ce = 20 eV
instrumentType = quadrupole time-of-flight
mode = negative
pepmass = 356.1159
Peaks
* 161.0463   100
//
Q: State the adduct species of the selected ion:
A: [M-H]-
Q: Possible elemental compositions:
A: C20H15N5O2 (+1.7 ppm), C16H23NO6S (-4.0 ppm), C17H16F5N3 (-9.1 ppm); 73 CHNOPSFCl formulas within 10 ppm
Q: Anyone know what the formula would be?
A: C20H15N5O2
Q: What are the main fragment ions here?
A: 161.0463 C7H5N4O-
Q: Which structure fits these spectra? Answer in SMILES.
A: c1ccc(-c2ccccc2)c(NC(=O)c2ccnc3c(C(N)=O)cnn23)c1
